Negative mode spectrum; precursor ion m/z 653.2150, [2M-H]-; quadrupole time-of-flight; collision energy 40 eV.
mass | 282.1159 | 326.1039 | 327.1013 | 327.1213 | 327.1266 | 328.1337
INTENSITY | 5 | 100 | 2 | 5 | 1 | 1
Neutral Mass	327.1107
Formula	C18H17NO5
Fragments	326.1039 C18H16NO5-, 282.1159 C17H16NO3-
Smiles	O=C(O)C1CN(C(=O)c2ccc(Oc3ccccc3)cc2)CCO1
